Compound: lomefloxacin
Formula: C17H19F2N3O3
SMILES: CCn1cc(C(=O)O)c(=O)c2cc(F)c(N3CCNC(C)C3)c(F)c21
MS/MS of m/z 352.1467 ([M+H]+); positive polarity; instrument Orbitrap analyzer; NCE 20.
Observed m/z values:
308.1579/100
352.1477/84
265.1154/43
288.1515/7
251.0993/6
225.0838/3
291.1312/3
44.0494/2
84.0806/2
